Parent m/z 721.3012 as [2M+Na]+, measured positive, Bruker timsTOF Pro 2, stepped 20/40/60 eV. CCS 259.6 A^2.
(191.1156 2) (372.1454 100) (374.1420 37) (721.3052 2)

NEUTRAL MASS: 349.1557
FORMULA: C18H24ClN3O2
GROUPS: amide; urea; benzene ring; aryl chloride
SMILES: O=C(NCCc1ccccc1Cl)N1CCCN(C(=O)C2CC2)CC1
NAME: N-[2-(2-chlorophenyl)ethyl]-4-cyclopropanecarbonyl-1,4-diazepane-1-carboxamide
